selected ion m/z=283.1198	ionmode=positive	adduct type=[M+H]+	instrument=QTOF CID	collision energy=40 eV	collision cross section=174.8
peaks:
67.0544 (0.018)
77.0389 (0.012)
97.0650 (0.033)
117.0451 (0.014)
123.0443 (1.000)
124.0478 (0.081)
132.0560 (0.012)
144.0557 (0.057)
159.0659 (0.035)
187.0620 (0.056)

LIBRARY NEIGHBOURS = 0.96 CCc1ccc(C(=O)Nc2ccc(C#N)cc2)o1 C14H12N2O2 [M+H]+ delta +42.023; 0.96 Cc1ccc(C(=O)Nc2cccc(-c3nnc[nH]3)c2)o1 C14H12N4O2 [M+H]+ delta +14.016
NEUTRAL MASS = 282.1117
FORMULA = C15H14N4O2
SMILES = Cc1cc(C)c(C(=O)Nc2cccc(-c3nnc[nH]3)c2)o1
